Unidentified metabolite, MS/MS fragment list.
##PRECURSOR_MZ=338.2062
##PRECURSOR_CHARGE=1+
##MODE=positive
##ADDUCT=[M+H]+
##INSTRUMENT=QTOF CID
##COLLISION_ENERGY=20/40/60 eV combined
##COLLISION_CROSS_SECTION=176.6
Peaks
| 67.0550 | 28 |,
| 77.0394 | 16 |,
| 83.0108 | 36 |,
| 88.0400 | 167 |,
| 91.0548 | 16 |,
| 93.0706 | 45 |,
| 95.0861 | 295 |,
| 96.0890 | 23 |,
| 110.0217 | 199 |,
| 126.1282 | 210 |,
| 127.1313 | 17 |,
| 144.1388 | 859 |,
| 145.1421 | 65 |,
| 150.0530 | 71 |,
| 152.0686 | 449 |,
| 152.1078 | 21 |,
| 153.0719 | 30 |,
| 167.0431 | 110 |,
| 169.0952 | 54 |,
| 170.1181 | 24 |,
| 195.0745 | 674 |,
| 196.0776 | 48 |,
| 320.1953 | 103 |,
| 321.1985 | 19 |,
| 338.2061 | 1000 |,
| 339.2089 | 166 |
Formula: C15H26F3N3O2
Smiles: C1CCCC(O)C1CN(C)C(=O)NC1CCN(CC(F)(F)F)C1
Name: 1-[(2-hydroxycyclohexyl)methyl]-1-methyl-3-[1-(2,2,2-trifluoroethyl)pyrrolidin-3-yl]urea
